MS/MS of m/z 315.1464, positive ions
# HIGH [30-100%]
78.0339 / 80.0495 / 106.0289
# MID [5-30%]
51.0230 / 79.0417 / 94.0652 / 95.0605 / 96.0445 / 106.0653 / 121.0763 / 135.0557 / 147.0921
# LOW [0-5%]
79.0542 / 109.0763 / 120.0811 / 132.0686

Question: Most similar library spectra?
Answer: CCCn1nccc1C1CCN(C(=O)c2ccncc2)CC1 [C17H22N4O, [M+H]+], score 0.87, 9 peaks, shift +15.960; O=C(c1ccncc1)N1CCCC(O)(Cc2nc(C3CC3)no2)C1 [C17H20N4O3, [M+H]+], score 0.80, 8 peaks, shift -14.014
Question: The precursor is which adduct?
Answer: [M+H]+
Question: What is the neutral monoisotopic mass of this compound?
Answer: 314.1379
Question: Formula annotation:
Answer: C16H18N4O3
Question: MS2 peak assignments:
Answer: 106.0289 C6H4NO+; 80.0495 C5H6N+; 78.0339 C5H4N+
Question: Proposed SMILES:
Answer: Cn1cc(C2CC(C(=O)O)CN(C(=O)c3ccncc3)C2)cn1
Question: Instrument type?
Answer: Orbitrap ID-X
Question: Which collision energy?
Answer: 60% (normalized)
